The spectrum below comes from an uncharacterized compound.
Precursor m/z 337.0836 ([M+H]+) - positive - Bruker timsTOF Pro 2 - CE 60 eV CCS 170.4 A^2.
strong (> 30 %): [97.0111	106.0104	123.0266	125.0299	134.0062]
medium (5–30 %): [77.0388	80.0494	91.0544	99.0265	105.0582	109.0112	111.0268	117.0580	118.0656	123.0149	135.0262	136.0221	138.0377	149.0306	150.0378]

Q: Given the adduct [M+H]+, what is the neutral mass? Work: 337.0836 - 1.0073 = 336.0763 Da.
formula_candidates=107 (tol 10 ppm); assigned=C13H15F3N2O3S; error=+2.3 ppm; rdbe=6
Can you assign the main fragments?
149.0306 C5H4F3N2+, loss of C8H12O3S
138.0377 C7H8NS+, loss of C6H8F3NO3
123.0266 C7H7S+, loss of C6H9F3N2O3
111.0268 C6H7S+, loss of C7H9F3N2O3
106.0104 C3H2F2NO+, loss of C10H14FNO2S
99.0265 C5H7S+, loss of C8H9F3N2O3
97.0111 C5H5S+, loss of C8H11F3N2O3
Fragmentation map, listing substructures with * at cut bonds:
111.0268 *CC(*)c1cccs1
99.0265 *C(*)c1cccs1
97.0111 *C(*)c1cccs1
Candidate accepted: O=C(CC(=O)N1CCOC(c2cccs2)C1)NCC(F)(F)F, C13H15F3N2O3S.
